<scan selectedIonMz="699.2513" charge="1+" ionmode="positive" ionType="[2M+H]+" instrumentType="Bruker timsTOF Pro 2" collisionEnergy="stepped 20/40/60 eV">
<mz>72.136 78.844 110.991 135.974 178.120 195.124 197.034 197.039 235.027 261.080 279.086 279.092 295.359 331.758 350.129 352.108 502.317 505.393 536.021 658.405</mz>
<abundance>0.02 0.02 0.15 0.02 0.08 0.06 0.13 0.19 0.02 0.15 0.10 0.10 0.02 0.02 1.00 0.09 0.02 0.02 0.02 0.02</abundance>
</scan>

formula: C15H19N5O3S
fragments: 261.080 C12H13N4OS+, 195.124 C9H15N4O+, 110.991 C5H3OS+
smiles: c1c(C(N)=O)csc1C(=O)N1CCOC(c2nc(C(C)C)n[nH]2)C1
